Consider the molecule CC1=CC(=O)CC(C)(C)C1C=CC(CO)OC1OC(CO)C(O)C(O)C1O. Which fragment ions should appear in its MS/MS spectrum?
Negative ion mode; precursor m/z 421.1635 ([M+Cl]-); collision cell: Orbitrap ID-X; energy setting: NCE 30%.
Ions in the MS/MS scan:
strong (>30%): 255.0498 267.0496
medium (5-30%): 191.0342 211.0600 237.0395 240.0268 99.0448 44.9978
